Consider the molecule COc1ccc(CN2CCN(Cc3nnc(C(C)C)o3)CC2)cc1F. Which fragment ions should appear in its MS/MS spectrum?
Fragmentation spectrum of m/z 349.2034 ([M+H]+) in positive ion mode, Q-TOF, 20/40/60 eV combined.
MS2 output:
# HIGH [>30%]
139.056 [C8H8FO+]
# MID [5-30%]
349.204 [C18H26FN4O2+], 237.141 [C13H18FN2O+], 99.092 [C5H11N2+], 77.038 [C6H5+]
# LOW [<5%]
105.034 [C7H5O+], 97.076 [C5H9N2+]
CCS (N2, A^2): 184.3
